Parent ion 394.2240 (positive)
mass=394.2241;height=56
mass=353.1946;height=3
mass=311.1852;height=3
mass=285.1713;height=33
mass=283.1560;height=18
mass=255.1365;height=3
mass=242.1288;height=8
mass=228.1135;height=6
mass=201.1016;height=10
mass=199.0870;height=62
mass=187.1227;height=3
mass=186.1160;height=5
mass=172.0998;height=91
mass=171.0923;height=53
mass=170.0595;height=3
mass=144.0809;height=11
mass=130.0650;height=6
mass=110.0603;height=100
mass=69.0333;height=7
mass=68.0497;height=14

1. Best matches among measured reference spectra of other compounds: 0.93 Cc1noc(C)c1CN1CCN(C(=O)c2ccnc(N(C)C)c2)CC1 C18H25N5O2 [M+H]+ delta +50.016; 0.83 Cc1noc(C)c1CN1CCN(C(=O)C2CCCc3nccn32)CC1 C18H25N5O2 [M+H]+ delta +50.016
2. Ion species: [M+H]+
3. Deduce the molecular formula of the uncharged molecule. C22H27N5O2
4. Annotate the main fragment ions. 285.1713 C16H21N4O+, 199.0870 C12H11N2O+, 172.0998 C11H12N2+, 171.0923 C11H11N2+, 110.0603 C6H8NO+
5. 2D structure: Cc1noc(C)c1CN1CCN(C(=O)c2cc(N(C)C)nc3ccccc23)CC1
6. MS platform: Bruker timsTOF Pro 2
7. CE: 40 eV
8. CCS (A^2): 203.9
